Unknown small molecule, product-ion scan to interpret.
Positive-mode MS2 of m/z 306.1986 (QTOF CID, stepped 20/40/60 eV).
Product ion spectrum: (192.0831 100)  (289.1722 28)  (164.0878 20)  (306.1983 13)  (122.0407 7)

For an [M+H]+ ion, the uncharged species has mass 306.1986 - 1.0073 = 305.1913 Da.
Accurate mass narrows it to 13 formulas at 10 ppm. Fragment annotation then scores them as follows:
C17H24FN3O +3.2 ppm, 100%
C7H22F3N9O +4.5 ppm, 82%
C12H27N5O2S +9.1 ppm, 36%
Formula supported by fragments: C17H24FN3O, +3.2 ppm, RDBE 7.
Given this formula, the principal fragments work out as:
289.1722 C17H22FN2O+, loss of ammonia (H3N)
192.0831 C11H11FNO+, loss of C6H14N2
164.0878 C10H11FN+, loss of C7H14N2O
122.0407 C7H5FN+, loss of C10H20N2O
Substructures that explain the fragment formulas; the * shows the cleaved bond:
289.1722 *CC1CCCC1NC(=O)c1ccc(N2CCCC2)c(F)c1
192.0831 *C(=O)c1ccc(N2CCCC2)c(F)c1
164.0878 *c1ccc(N2CCCC2)c(F)c1
The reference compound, N1(c2ccc(C(=O)NC3CCCC3CN)cc2F)CCCC1, has the formula C17H24FN3O.
